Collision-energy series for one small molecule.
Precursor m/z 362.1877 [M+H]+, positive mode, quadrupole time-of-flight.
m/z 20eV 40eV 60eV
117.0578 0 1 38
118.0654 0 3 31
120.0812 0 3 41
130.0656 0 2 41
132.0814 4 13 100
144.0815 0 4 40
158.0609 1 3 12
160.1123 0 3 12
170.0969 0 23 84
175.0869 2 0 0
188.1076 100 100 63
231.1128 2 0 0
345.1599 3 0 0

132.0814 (C9H10N+) becomes the base peak at high energy, while 188.1076 (C12H14NO+) holds that role at low energy.
Deduce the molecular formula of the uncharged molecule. C22H23N3O2
2D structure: Cc1ccc2[nH]c(C(=O)NC(C)c3cccc(N4CCCC4=O)c3)cc2c1
